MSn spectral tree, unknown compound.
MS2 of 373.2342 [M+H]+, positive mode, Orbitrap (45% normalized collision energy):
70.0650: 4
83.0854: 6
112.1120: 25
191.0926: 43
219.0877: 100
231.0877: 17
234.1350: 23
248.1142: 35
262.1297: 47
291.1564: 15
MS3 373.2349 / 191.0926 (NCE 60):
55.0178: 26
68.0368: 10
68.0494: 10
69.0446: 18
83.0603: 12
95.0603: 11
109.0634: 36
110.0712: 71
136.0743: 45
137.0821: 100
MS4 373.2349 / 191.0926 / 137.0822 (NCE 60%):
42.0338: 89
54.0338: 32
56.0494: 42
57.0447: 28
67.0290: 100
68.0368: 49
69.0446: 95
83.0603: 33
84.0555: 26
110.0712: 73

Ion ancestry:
C19H29N6O2+, minus C10H18N2O gives C9H11N4O+, minus C3H2O gives C6H9N4+
Which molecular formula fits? C19H28N6O2
Which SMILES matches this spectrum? C1C(C(=O)Nc2cnc(N3CCNCC3)nc2)CC(=O)N1C1CCCCC1
